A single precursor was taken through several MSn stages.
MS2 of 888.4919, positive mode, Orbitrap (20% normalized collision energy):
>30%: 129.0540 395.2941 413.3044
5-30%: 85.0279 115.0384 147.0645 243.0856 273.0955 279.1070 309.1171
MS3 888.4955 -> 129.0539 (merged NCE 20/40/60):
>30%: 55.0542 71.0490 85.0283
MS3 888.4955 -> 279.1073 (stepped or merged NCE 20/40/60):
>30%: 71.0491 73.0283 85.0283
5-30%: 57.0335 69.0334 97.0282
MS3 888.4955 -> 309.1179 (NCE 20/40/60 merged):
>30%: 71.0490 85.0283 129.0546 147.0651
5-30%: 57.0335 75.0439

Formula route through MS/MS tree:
C44H74NO17+ -(C38H65NO14)-> C6H9O3+
Question: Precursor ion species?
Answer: [M+NH4]+
Question: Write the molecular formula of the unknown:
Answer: C44H70O17
Question: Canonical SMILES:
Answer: CC1CCC2(OC1)OC1CC3C4CC=C5CC(OC6OC(CO)C(OC7OC(CO)C(O)C7O)C(O)C6OC6OC(C)C(O)C(O)C6O)CCC5(C)C4CCC3(C)C1(O)C2C
Question: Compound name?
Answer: PolyphyllinH
Question: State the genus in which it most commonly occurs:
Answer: Paris
